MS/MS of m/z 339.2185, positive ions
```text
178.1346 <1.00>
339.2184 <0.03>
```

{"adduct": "[M+H]+", "candidate_formulas": "C20H26N4O (+1.7 ppm), C14H28F2N4O3 (-5.1 ppm), C19H30O5 (+5.6 ppm), C17H30N4OS (-8.3 ppm); 25 CHNOPSFCl formulas within 10 ppm", "formula": "C20H26N4O", "smiles": "Cc1cccc(CCNC(=O)N2CCN(Cc3ccccn3)CC2)c1", "name": "N-[2-(3-methylphenyl)ethyl]-4-[(pyridin-2-yl)methyl]piperazine-1-carboxamide", "instrument": "Bruker timsTOF Pro 2", "collision_energy": "20 eV", "ccs": "175.5"}
